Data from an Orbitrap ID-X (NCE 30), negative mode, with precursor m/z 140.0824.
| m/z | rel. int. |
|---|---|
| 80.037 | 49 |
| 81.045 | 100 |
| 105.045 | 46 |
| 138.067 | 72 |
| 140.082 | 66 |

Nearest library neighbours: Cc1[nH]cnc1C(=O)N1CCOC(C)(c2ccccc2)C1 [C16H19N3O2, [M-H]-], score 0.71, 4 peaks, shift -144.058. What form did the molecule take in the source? [M-H]-. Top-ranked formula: C6H11N3O. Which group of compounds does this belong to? Organic nitrogen compounds > Organonitrogen compounds > Amines. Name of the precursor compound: L-histidinol. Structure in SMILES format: NC(CO)Cc1cnc[nH]1.
